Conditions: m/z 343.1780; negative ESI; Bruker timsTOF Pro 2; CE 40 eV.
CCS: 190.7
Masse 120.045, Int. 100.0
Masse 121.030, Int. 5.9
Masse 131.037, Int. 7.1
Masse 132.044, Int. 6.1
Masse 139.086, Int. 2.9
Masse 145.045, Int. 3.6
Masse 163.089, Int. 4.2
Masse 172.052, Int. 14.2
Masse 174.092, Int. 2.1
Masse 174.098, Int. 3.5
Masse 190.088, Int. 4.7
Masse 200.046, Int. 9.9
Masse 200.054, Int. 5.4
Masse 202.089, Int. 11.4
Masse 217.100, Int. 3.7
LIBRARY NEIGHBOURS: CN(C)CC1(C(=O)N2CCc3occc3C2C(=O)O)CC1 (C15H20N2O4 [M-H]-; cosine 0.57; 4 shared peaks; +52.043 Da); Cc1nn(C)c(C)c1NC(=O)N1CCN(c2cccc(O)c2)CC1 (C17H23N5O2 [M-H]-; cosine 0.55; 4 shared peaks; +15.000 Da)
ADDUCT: [M-H]-
NEUTRAL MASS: 344.1848
CANDIDATE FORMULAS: C18H24N4O3 (+1.3 ppm), C16H29N2O4P (-3.5 ppm), C12H25N8O2P (+4.3 ppm), C12H29ClN4O5 (+7.6 ppm), C10H25FN6O6 (+9.6 ppm); 44 CHNOPSFCl formulas within 10 ppm
FORMULA: C18H24N4O3
PRECURSOR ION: C18H23N4O3-
FRAGMENTS: 172.052 C9H6N3O-, 163.089 C9H11N2O-, 120.045 C7H6NO-
SMILES: CC(=O)NC(C)(C)c1noc(C(NC(=O)c2ccccc2)C(C)C)n1
NAME: N-{1-[3-(2-acetamidopropan-2-yl)-1,2,4-oxadiazol-5-yl]-2-methylpropyl}benzamide
